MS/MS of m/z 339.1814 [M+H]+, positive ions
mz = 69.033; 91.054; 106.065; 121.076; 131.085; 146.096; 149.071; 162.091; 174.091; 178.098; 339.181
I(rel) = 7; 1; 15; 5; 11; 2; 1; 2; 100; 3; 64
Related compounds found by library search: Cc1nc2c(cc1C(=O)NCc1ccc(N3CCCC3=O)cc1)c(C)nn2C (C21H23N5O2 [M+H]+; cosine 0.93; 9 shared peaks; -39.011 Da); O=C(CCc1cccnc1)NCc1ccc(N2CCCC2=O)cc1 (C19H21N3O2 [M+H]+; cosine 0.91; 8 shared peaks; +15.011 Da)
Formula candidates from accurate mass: C15H27FO7 (+0.1 ppm), C19H22N4O2 (-0.5 ppm), C16H23FN4O3 (-3.8 ppm); 19 CHNOPSFCl formulas within 5 ppm
Provide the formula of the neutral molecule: C19H22N4O2
Identify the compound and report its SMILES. O=C(NCc1ccc(N2CCCC2=O)cc1)C1CCn2cncc2C1
MS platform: Orbitrap ID-X
CE: stepped or merged NCE 20/45/60
